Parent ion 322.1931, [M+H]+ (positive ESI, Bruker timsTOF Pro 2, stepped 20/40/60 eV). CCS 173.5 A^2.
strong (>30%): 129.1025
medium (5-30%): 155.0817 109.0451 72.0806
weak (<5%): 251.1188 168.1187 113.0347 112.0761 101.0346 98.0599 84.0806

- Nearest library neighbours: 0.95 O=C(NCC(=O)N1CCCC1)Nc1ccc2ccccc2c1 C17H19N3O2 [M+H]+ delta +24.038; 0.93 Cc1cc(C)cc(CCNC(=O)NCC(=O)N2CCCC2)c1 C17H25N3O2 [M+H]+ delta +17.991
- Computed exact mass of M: 321.1853
- Elemental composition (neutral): C17H24FN3O2
- Groups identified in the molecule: amide; urea; benzene ring; pyrrolidine; aryl fluoride
- What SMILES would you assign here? CC(C)(CNC(=O)NCC(=O)N1CCCC1)c1cccc(F)c1
